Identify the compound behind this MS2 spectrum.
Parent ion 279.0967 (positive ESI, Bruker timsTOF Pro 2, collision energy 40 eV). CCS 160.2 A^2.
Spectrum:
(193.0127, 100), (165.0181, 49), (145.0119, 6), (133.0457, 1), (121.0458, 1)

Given [M+H]+, one obtains M = 279.0967 - 1.0073 = 278.0894 Da.
Elemental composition C14H15FN2OS (+1.8 ppm, RDBE 8), picked from 34 formulas within 10 ppm.
So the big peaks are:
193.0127 C10H6FOS+, loss of C4H10N2
165.0181 C9H6FS+, loss of C5H10N2O
Product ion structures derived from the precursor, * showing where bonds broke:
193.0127 *C(=O)c1sc2cccc(F)c2c1C
165.0181 *c1sc2cccc(F)c2c1C
Everything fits Cc1c(C(=O)N2CCC(N)C2)sc2cccc(F)c12, a C14H15FN2OS molecule.
